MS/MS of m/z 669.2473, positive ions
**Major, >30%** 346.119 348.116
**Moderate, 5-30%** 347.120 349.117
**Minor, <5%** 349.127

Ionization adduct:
[2M+Na]+
Q: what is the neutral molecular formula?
C17H22ClNO3
Which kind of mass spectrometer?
Bruker timsTOF Pro 2
Which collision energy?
60 eV
CCS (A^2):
253.6
